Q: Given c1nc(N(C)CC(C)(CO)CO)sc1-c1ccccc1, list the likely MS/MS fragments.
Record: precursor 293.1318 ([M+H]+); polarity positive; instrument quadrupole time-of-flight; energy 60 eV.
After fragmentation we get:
- ++ [5-30%]: 102.0462 116.0500 117.0574 130.0653 149.0295 203.0642
- +++ [above 30% of base peak]: 91.0542 103.0542 134.0187 135.0265 162.0378 176.0405
CCS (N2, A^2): 167.3
